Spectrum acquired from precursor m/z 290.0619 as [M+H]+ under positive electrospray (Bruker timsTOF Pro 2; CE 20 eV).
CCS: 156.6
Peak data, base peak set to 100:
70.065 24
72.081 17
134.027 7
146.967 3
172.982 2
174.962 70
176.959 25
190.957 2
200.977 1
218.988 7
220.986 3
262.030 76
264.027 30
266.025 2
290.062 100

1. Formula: C12H16ClNO3S
2. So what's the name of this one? 1-(5-chloro-2-ethoxybenzenesulfonyl)pyrrolidine
3. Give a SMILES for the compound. CCOc1ccc(Cl)cc1S(=O)(=O)N1CCCC1
